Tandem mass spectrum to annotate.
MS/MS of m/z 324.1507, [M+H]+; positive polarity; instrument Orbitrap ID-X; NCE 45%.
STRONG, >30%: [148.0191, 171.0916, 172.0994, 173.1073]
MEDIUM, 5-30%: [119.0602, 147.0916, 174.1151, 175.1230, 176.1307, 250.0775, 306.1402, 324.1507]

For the [M+H]+ case the neutral comes to 324.1507 - 1.0073 = 323.1434 Da.
Accurate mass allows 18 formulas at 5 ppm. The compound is C19H18FN3O (+0.1 ppm, 12 rings plus double bonds).
My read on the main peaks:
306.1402 C19H17FN3+, loss of water (H2O)
176.1307 C11H16N2+, loss of C8H3FNO
175.1230 C11H15N2+, loss of C8H4FNO
174.1151 C11H14N2+, loss of C8H5FNO
173.1073 C11H13N2+, loss of C8H6FNO
172.0994 C11H12N2+, loss of C8H7FNO
171.0916 C11H11N2+, loss of C8H8FNO
148.0191 C8H3FNO+, loss of C11H16N2
119.0602 C7H7N2+, loss of C12H12FNO
Fragmentation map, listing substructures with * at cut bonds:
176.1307 *Nc1ccccc1N1CCCCC1
175.1230 *Nc1ccccc1N1CCCCC1
174.1151 *Nc1ccccc1N1CCCCC1
173.1073 *Nc1ccccc1N1CCCCC1
Result: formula C19H18FN3O, SMILES N#Cc1ccc(C(=O)Nc2ccccc2N2CCCCC2)c(F)c1
